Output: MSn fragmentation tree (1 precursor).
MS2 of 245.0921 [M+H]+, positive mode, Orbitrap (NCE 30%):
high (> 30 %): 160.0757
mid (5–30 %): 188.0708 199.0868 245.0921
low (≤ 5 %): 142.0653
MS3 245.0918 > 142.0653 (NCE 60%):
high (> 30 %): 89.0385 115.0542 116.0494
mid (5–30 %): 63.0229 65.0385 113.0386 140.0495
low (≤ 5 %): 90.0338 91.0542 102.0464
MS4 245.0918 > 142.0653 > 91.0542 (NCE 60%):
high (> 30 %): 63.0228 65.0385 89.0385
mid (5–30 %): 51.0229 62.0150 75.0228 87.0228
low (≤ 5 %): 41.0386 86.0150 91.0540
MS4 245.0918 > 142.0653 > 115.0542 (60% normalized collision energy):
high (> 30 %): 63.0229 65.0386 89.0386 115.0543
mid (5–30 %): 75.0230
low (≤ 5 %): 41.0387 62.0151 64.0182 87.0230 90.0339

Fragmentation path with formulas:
C13H13N2O3+ -(C3H5NO3)-> C10H8N+ -(C3HN)-> C7H7+
C13H13N2O3+ -(C3H5NO3)-> C10H8N+ -(CHN)-> C9H7+
Q: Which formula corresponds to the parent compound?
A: C13H12N2O3
Q: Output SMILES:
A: Cc1cc(C(=O)NCC(=O)O)nc2ccccc12
